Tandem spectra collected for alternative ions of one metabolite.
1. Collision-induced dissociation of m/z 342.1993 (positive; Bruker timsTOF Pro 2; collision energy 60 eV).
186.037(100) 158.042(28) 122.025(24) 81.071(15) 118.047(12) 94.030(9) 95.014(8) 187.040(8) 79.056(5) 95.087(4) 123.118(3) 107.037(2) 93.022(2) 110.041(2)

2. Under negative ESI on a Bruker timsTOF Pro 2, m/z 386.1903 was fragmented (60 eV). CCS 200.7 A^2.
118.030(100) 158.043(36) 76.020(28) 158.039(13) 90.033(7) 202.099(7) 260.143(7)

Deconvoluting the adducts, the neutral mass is 341.1920 from 342.1993 as [M+H]+, 341.1921 from 386.1903 as [M+HCOO]-.
Formula	C17H25F2N3O2
Fragments	from the [M+H]+ precursor, 186.037 C8H6F2NO2+, 158.042 C7H6F2NO+, 122.025 C6H4NO2+, 95.087 C7H11+, 81.071 C6H9+
Smiles	CC1(C)CC(NC(=O)c2ccc(OCC(F)F)nc2)CC(C)(C)N1
